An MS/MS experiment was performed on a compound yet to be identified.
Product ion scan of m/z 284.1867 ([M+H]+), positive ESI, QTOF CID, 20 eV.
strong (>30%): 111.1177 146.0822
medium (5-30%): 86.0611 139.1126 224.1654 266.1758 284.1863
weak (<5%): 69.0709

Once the [M+H]+ adduct is accounted for, M = 284.1867 - 1.0073 = 283.1794 Da.
Within 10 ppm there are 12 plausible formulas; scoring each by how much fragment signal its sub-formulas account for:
C8H25N7O2S +1.3 ppm, 97%
C15H25NO4 +3.8 ppm, 100%
C9H26N5O3P +7.4 ppm, 97%
C8H22FN7O3 +9.2 ppm, 97%
The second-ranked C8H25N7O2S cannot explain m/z 139.1126, whereas C15H25NO4 assigns it as C9H15O+.
Given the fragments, C15H25NO4 is the most plausible formula (+3.8 ppm; RDBE 4).
Identify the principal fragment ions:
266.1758 C15H24NO3+, loss of water (H2O)
224.1654 C13H22NO2+, loss of acetic acid (C2H4O2)
146.0822 C6H12NO3+, loss of C9H14O
139.1126 C9H15O+, loss of C6H11NO3
111.1177 C8H15+, loss of C7H11NO4
86.0611 C4H8NO+, loss of C11H18O3
69.0709 C5H9+, loss of C10H17NO4
Fragment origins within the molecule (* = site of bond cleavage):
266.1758 *C(=O)CC1COCCN1C(=O)C1CCC(CC)CC1
224.1654 *C1COCCN1C(=O)C1CCC(CC)CC1
146.0822 *N1CCOCC1CC(=O)O
139.1126 *C(=O)C1CCC(CC)CC1
What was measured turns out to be CCC1CCC(C(=O)N2CCOCC2CC(=O)O)CC1, i.e. C15H25NO4.
